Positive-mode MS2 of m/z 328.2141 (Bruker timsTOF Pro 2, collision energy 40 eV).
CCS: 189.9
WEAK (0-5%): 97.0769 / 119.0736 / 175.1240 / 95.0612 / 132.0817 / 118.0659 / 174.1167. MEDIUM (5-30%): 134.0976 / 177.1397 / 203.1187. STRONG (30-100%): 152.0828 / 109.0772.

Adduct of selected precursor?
[M+H]+
Candidate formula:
C18H25N5O
Candidate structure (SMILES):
Cc1cc(CNC(=O)N2CCN(c3ccccc3C)CC2)n(C)n1
